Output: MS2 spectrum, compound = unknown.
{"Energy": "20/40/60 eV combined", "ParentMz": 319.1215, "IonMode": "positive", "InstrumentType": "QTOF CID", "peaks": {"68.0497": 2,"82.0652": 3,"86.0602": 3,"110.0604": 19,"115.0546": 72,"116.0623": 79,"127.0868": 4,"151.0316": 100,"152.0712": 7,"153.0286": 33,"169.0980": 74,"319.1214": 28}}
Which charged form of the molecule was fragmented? [M+H]+. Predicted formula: C17H19ClN2O2. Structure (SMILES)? Cc1noc(C)c1CCC(=O)NC1CCc2c(Cl)cccc21. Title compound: N-(4-chloro-2,3-dihydro-1H-inden-1-yl)-3-(3,5-dimethyl-1,2-oxazol-4-yl)propanamide.
